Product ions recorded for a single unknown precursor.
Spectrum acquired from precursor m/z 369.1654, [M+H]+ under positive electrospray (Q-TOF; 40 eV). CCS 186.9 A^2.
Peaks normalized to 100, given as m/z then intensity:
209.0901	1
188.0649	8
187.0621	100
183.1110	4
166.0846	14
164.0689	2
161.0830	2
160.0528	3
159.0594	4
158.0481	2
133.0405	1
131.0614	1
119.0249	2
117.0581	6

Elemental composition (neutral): C16H19F3N6O
Resolved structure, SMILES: O=C(NCC1CCN(CC(F)(F)F)C1)Nc1ccc(-n2cccn2)nc1
